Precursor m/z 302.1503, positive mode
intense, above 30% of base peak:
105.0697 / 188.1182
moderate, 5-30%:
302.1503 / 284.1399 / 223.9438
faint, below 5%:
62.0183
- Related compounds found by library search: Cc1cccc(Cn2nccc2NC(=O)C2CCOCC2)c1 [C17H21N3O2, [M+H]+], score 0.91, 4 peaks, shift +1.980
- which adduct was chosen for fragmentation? [M+H]+
- Mass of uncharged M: 301.1426
- Assigned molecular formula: C16H19N3O3
- Peak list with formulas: 284.1399 C16H18N3O2+; 188.1182 C11H14N3+; 105.0697 C8H9+
- Assigned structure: Cc1ccccc1Cn1ccc(NC(=O)CCCC(=O)O)n1
- Instrument: Orbitrap ID-X
- Collision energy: NCE 20%
